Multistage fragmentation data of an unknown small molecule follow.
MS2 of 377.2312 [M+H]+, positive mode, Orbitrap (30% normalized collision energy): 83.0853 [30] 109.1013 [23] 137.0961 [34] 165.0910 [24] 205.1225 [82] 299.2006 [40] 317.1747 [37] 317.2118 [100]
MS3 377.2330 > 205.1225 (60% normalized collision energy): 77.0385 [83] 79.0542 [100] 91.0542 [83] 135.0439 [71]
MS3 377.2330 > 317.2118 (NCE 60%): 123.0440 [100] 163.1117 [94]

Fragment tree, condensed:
C22H33O5+ -(C9H16O3)-> C13H17O2+
C22H33O5+ -(C2H4O2)-> C20H29O3+
- What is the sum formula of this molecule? C22H32O5
- Which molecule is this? 16-Acetoxy-6-oxo-7,13-labdadien-15-oic acid
- Structure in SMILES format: CC(=O)OCC(=CC(=O)O)CCC1C(C)=CC(=O)C2C(C)(C)CCCC12C
- Found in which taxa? Acritopappus confertus
